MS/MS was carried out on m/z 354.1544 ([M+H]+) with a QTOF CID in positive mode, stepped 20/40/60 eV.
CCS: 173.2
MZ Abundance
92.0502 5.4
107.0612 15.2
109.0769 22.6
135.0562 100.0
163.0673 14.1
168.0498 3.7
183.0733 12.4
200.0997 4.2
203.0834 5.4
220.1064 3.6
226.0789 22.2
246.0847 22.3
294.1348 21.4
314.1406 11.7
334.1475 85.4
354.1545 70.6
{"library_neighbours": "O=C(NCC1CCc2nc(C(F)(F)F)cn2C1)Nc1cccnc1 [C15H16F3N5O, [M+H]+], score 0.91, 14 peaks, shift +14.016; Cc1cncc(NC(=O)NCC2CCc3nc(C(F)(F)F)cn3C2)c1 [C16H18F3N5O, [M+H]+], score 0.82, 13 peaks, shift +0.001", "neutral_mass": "353.1463", "formula": "C16H18F3N5O", "precursor_ion": "C16H19F3N5O+", "neutral_losses": "FH (hydrogen fluoride) to 334.1475", "smiles": "Cc1ccncc1NC(=O)NCC1CCc2nc(C(F)(F)F)cn2C1"}
